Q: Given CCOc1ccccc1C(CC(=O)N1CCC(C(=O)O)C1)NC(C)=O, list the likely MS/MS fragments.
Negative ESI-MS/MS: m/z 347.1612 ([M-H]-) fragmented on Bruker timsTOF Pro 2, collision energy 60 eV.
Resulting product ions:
{93.0341, 64};{114.0562, 999};{116.0501, 30};{117.0340, 67};{118.0300, 43};{119.0505, 812};{120.0450, 53};{144.0454, 179};{147.0836, 28};{162.0556, 32};{216.1042, 50}
